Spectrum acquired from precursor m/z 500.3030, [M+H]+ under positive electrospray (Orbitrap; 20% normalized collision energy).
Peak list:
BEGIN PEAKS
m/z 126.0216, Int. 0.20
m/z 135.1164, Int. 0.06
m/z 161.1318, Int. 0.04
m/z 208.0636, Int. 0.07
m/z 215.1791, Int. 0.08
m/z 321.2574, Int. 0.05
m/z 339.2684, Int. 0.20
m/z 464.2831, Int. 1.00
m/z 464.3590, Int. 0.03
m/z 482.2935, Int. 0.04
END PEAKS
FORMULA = C26H45NO6S
SMILES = C1CC2C3CCC4CC(O)CCC4(C)C3CC(O)C2(C)C1C(C)CCC(=O)NCCS(=O)(=O)O
NAME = Taurodeoxycholic acid
REPORTED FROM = Homo sapiens
